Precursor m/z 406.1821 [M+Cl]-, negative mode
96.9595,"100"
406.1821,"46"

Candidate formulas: C17H35F2NOS2 (-0.3 ppm), C17H27F2N5O2 (-1.6 ppm), C20H34FNS2 (+2.8 ppm); 19 CHNOPSFCl formulas within 5 ppm
MolecularFormula: C17H27F2N5O2
Which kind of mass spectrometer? Orbitrap ID-X
Collision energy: NCE 20
